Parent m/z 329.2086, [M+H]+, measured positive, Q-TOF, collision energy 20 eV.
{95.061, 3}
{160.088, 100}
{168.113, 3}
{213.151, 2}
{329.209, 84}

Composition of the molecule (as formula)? C17H24N6O
Assigned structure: Cc1nn(C)c2ncc(CN3CCCC(N4CCNC4=O)C3)cc12
